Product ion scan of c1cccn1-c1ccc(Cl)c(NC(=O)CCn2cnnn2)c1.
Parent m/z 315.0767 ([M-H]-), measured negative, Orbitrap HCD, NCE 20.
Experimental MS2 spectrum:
mass_to_charge: [69.020,191.037,315.076,287.069]
rel: [100,52,30,5]
assignment: ["CHN4-",null,"C14H12ClN6O-",null]
